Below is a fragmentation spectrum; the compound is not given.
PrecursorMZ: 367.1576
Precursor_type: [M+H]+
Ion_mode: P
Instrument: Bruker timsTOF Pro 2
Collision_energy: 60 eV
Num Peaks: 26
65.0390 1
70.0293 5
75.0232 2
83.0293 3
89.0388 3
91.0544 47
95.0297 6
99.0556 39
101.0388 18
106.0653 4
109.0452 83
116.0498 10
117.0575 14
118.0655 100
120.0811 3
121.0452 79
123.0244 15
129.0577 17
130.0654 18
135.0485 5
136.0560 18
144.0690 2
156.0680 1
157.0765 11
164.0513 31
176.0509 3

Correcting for [M+H]+, the parent compound comes out at 367.1576 - 1.0073 = 366.1503 Da.
Accurate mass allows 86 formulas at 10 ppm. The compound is C20H19FN4O2 (+3.1 ppm, 13 rings plus double bonds).
Formulas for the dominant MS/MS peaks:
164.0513 C9H7FNO+, loss of C11H13N3O
118.0655 C8H8N+, loss of C12H12FN3O2
109.0452 C7H6F+, loss of C13H14N4O2; fluorobenzyl
99.0556 C4H7N2O+, loss of C16H13FN2O
91.0544 C7H7+, loss of C13H13FN4O2; benzyl/tropylium
The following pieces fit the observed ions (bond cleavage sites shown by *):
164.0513 *c1ncc(-c2cccc(F)c2)o1
118.0655 *CNc1ccccc1C*
99.0556 *CN1CCNC1=O
91.0544 *Cc1ccccc1*
All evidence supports C20H19FN4O2 with the connectivity O=C1NCCN1Cc1ccccc1NCc1ncc(-c2cccc(F)c2)o1.
